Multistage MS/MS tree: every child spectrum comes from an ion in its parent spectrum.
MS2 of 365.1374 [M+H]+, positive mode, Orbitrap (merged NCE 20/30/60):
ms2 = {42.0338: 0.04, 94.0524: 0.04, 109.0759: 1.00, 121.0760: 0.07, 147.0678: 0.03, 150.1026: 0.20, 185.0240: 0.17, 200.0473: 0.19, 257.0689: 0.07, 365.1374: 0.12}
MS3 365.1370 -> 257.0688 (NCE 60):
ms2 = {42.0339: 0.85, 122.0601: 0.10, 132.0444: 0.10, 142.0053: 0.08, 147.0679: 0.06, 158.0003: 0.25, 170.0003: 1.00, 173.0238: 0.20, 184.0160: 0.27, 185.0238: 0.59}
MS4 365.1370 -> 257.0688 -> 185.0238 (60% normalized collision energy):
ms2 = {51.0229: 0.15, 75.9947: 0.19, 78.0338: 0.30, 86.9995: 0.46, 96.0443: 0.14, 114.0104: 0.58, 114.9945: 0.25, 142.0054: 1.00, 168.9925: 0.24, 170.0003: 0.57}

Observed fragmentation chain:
C17H22ClN4O3+ -(C6H8N2)-> C11H14ClN2O3+
Which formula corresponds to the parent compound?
C17H21ClN4O3
Molecular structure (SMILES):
COc1cc(OC)c(NC(=O)CN2CCc3c(ncn3C)C2)cc1Cl
